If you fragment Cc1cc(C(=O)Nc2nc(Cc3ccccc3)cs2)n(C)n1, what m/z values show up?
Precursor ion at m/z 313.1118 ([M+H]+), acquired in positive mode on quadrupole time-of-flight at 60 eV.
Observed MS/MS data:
70.9959 (74), 82.0294 (24), 91.0548 (24, C7H7+), 97.0767 (77, C5H9N2+), 111.9858 (40, C4H2NOS+), 115.0550 (22), 123.0560 (999, C6H7N2O+), 138.9967 (395, C5H3N2OS+)
